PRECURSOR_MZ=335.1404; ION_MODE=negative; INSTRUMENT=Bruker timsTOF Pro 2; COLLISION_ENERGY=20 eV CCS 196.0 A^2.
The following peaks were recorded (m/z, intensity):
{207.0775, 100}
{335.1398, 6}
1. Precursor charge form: [M-H]-
2. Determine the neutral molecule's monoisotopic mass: 336.1474
3. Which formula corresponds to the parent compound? C20H20N2O3
4. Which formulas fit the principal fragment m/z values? 207.0775 C10H11N2O3-
5. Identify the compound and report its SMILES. O=C(NC1C2Cc3ccccc3C21)c1ccnc(OC2CCOC2)c1
